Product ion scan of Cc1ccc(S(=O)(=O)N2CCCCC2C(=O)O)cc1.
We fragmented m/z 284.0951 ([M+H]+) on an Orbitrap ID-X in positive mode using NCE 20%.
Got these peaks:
mzs = [84.0806, 155.0161, 238.0894]
intensities = [0.12, 0.09, 1.00]
ann = ["C5H10N+", "C7H7O2S+", "C12H16NO2S+"]
